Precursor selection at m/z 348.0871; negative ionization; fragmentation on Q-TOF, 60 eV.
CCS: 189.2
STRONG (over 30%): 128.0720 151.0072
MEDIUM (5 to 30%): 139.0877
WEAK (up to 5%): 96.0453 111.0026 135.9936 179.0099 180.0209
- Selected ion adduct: [M-H]-
- what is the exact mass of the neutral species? 349.0942
- Suggest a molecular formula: C15H16ClN5O3
- What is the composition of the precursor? C15H15ClN5O3-
- Annotated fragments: 128.0720 C6H10NO2-
- In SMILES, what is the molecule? O=C(O)C1CCCN(C(=O)Cn2nnc(-c3ccc(Cl)cc3)n2)C1
- So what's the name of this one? 1-{2-[5-(4-chlorophenyl)-2H-1,2,3,4-tetrazol-2-yl]acetyl}piperidine-3-carboxylic acid
